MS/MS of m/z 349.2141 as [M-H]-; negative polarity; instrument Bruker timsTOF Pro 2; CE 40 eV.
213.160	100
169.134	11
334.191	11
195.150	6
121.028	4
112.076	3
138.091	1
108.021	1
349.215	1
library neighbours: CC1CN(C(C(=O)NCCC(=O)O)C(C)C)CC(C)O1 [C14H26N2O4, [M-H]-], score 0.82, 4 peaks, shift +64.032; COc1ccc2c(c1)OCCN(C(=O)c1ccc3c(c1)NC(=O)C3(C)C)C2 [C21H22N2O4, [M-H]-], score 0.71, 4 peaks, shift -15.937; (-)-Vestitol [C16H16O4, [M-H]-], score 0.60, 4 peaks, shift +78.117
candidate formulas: C19H30N2O4 (+2.3 ppm), C12H27FN8O3 (+6.7 ppm), C19H33ClF2O (+7.4 ppm), C16H32ClFN4O (-10.0 ppm); 26 CHNOPSFCl formulas within 10 ppm
formula: C19H30N2O4
precursor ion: C19H29N2O4-
fragments: 334.191 C18H26N2O4-, 213.160 C11H21N2O2-, 195.150 C11H19N2O-, 169.134 C9H17N2O-, 121.028 C7H5O2-
smiles: C(=O)(NCc1ccc(OC)c(O)c1)C(C(C)C)N1CC(C)OC(C)C1
